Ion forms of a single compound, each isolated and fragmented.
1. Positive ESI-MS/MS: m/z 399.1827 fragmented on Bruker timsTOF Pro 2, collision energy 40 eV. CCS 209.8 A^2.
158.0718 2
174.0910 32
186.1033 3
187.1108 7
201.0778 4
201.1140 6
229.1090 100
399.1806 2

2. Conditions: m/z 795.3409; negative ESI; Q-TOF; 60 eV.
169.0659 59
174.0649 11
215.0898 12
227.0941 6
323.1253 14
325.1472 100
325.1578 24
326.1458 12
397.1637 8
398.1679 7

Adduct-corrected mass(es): 398.1754 from 399.1827 as [M+H]+; 398.1741 from 795.3409 as [2M-H]-.
1. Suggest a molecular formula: C24H22N4O2
2. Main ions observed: from the [2M-H]- precursor, 325.1472 C21H17N4-, 227.0941 C12H11N4O-, 169.0659 C12H9O-
3. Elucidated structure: CC(Oc1ccc(-c2ccccc2)cc1)C(=O)Nc1cccc(-c2nncn2C)c1
